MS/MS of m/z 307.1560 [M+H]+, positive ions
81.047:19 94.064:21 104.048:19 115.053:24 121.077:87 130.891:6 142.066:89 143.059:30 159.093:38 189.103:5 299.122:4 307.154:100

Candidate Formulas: C15H27FOS2 (0.0 ppm), C18H18N4O (+2.2 ppm), C8H16F2N10O (+3.5 ppm), C15H24F2O2S (+7.2 ppm), C11H23N4O4P (+9.9 ppm); 29 CHNOPSFCl formulas within 10 ppm
Formula: C18H18N4O
Fragments: 159.093 C10H11N2+, 142.066 C10H8N+, 121.077 C7H9N2+, 104.048 C7H6N+, 94.064 C6H8N+
Rdbe: 12
Groups: amide, benzene ring, pyridine, imidazole
Smiles: O=C(NCc1ccc2ncccc2c1)C1CCn2cncc2C1
Instrument: Bruker timsTOF Pro 2
Collision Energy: 40 eV
Ccs: 186.4
